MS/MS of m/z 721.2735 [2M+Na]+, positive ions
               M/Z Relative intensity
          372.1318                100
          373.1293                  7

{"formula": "C20H19N3O3", "fragments": "372.1318 C20H19N3NaO3+", "instrument": "Bruker timsTOF Pro 2", "collision_energy": "20 eV", "ccs": "257.9"}
